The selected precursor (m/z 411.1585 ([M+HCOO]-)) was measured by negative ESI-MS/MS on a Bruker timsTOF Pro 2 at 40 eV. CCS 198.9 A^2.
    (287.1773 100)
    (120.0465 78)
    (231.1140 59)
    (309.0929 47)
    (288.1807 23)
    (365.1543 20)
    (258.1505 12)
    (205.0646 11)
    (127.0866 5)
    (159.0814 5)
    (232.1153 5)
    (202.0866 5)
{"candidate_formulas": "C18H26N2O4S (-2.8 ppm), C8H22ClF3N10O (-4.3 ppm), C13H24ClFN6O3 (+5.6 ppm), C11H23F5N6S (-6.0 ppm), C21H22N2O4 (+6.4 ppm); 75 CHNOPSFCl formulas within 10 ppm", "formula": "C18H26N2O4S", "smiles": "CC1(C)CC(NC(=O)C2CCCN(S(C)(=O)=O)C2)c2ccccc2O1"}
